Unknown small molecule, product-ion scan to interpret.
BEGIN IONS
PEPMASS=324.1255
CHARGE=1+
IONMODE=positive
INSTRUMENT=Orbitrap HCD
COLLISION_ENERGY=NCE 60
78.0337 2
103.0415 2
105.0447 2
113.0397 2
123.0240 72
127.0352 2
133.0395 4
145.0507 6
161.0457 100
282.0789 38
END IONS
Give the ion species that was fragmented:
[M+H]+
What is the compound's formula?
C17H14FN5O
What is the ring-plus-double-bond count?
13
Structure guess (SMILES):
c1(-c2ccc3nnn(C(C)C)c3c2)noc(-c2ccc(F)cc2)n1
Which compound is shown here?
6-[5-(4-FLUOROPHENYL)-1,2,4-OXADIAZOL-3-YL]-1-(PROPAN-2-YL)-1H-1,2,3-BENZOTRIAZOLE
